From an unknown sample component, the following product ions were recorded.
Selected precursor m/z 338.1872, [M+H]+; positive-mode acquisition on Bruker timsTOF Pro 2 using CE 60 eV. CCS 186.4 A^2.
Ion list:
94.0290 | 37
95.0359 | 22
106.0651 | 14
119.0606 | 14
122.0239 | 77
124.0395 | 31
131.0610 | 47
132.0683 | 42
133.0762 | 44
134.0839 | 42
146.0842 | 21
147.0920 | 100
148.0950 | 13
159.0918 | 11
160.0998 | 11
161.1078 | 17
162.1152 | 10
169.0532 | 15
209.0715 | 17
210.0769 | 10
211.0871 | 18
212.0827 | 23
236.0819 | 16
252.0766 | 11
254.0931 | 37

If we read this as [M+H]+, the neutral should be 338.1872 - 1.0073 = 337.1799 Da.
Of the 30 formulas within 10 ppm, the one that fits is C20H23N3O2 (+2.7 ppm, RDBE 11).
Fragment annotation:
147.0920 C9H11N2+, loss of C11H13NO2
133.0762 C8H9N2+, loss of C12H15NO2
132.0683 C8H8N2+, loss of C12H16NO2
131.0610 C8H7N2+, loss of C12H17NO2
122.0239 C6H4NO2+, loss of C14H20N2
Rough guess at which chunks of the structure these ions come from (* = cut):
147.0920 *CN1CCN(*)c2ccccc21
133.0762 *N1CCN(*)c2ccccc21
132.0683 *N1CCN(*)c2ccccc21
131.0610 *N1CCN(*)c2ccccc21
Solution: 1-[6-(cyclopropylmethoxy)pyridine-3-carbonyl]-4-ethyl-1,2,3,4-tetrahydroquinoxaline (C20H23N3O2), SMILES CCN1CCN(C(=O)c2ccc(OCC3CC3)nc2)c2ccccc21.
